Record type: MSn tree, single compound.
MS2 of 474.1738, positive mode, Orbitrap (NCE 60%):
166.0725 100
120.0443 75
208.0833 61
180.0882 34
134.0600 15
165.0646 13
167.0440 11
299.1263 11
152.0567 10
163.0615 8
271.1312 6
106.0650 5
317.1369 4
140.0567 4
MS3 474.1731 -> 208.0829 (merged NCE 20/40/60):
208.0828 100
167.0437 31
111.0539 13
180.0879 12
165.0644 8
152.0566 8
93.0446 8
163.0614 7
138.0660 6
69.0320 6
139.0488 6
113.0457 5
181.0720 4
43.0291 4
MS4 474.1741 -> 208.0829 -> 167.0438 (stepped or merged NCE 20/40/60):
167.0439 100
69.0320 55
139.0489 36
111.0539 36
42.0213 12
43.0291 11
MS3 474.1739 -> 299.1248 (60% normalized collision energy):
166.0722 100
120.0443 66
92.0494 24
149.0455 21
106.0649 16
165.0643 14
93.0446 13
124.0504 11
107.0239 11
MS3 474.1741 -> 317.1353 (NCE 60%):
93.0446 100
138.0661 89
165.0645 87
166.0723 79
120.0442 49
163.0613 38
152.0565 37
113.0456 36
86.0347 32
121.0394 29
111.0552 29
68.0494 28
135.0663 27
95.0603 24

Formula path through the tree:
C20H24N7O7+ -(C12H14N2O5)-> C8H10N5O2+ -(C3H5)-> C5H5N5O2+
C20H24N7O7+ -(C6H9NO5)-> C14H15N6O2+
- How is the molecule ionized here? [M+H]+
- Give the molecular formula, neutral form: C20H23N7O7
- State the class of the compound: Pteridines and derivatives / Pterins and derivatives
- State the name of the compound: Calcium levofolinate
- 2D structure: Nc1nc(=O)c2c([nH]1)NCC(CNc1ccc(C(=O)NC(CCC(=O)O)C(=O)O)cc1)N2C=O
- Literature-reported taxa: Homo sapiens
